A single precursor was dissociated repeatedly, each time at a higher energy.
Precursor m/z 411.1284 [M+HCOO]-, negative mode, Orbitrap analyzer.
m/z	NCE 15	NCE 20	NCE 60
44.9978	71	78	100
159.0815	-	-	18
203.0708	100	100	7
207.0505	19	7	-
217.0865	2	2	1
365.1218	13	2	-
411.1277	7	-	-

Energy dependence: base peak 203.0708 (C12H11O3-) at low CE -> 44.9978 (CHO2-) at high CE.
Fragments: 365.1218 C18H21O8-, 207.0505 C7H11O7-, 203.0708 C12H11O3-, 159.0815 C11H11O-, 44.9978 CHO2-
Formula: C18H22O8
Class: Carbohydrates and carbohydrate conjugates
Smiles: C1(OC(=O)c2ccc3c(c2)CC(C(=C)C)O3)OC(CO)C(O)C(O)C1O
